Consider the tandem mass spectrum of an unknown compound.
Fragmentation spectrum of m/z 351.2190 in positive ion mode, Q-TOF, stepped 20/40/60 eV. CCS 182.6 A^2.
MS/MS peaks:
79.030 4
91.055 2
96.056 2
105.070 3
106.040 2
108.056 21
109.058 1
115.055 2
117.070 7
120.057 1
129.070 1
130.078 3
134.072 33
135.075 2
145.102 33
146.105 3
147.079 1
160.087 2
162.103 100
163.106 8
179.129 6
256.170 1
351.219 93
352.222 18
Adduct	[M+H]+
Neutral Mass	350.2107
Precursor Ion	C21H27N4O+
Formula	C21H26N4O
Rdbe	11
Smiles	O=C(Cc1ccc2c(c1)CCCC2)NC1CCCN(c2ncccn2)C1
